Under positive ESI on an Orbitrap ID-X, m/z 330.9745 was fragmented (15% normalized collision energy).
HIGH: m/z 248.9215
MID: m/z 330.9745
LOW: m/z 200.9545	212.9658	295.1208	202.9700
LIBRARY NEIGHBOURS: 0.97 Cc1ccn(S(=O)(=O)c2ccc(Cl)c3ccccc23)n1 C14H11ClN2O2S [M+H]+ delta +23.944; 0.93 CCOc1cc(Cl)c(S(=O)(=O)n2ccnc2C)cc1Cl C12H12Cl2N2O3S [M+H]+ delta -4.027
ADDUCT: [M+H]+
FORMULA: C11H11BrN2O3S
PRECURSOR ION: C11H12BrN2O3S+
FRAGMENTS: 248.9215 C7H6BrO3S+
RDBE: 7
SMILES: COc1cc(S(=O)(=O)n2ccc(C)n2)ccc1Br
